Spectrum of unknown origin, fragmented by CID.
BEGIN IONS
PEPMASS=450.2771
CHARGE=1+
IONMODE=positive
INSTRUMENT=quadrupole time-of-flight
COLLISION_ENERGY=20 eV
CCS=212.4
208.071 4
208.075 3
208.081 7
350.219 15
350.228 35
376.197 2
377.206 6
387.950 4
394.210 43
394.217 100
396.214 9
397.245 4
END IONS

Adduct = [M+H]+
Neutral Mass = 449.2690
Precursor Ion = C24H37FN3O4+
Fragments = 397.245 C24H33N2O3+, 394.217 C20H29FN3O4+
Neutral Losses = C4H8 (butene) to 394.217
Formula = C24H36FN3O4
Rdbe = 8
Groups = amide, aniline nitrogen, carbamate, benzene ring, morpholine, aryl fluoride
Smiles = CC(C)(C)OC(=O)NCC1CCC(CNC(=O)c2ccc(N3CCOCC3)c(F)c2)CC1
